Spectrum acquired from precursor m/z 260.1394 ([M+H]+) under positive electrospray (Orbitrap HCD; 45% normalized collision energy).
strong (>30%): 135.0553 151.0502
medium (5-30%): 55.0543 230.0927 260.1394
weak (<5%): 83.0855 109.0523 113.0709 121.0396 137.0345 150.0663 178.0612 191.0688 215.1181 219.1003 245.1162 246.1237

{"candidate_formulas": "C14H17N3O2 (+0.2 ppm), C6H19ClFN7O (-0.9 ppm), C9H20F3N3S (-3.4 ppm), C11H18FN3O3 (-4.2 ppm); 7 CHNOPSFCl formulas within 5 ppm", "formula": "C14H17N3O2", "smiles": "c1(-c2ccnc(OC)c2)noc(C(C)(C)C2CC2)n1", "name": "4-[5-(2-cyclopropylpropan-2-yl)-1,2,4-oxadiazol-3-yl]-2-methoxypyridine"}
